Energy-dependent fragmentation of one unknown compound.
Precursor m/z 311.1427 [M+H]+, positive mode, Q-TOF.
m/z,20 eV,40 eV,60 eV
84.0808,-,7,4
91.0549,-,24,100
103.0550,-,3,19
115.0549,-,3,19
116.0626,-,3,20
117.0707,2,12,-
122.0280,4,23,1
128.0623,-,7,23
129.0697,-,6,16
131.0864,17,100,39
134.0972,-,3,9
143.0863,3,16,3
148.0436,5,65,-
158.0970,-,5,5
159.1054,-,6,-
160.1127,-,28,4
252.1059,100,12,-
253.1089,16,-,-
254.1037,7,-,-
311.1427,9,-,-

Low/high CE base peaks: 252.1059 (C13H18NO2S+) / 91.0549 (C7H7+).
- What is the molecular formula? C15H22N2O3S
- Annotation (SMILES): CCS(=O)(=O)N1CCC(C(=O)NC)(c2ccccc2)CC1
